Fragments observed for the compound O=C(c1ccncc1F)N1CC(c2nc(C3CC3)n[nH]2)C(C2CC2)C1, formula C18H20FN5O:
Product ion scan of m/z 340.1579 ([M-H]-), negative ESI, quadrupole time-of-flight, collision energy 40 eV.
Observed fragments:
abundant: 340.159	188.119	96.026
less abundant: 243.126	215.131	186.103	172.088	121.064
